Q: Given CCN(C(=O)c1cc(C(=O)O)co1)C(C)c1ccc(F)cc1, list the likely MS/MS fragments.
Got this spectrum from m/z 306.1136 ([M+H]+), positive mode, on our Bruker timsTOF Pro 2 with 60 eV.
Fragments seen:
+++, 30-100%: 77.040; 103.055 [C8H7+]; 139.004 [C6H3O4+] | ++, 5-30%: 120.993; 121.045 [C8H6F+]; 123.061 [C8H8F+] | +, 0-5%: 92.997 [C5HO2+]; 97.046 [C6H6F+]
CCS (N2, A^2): 245.7
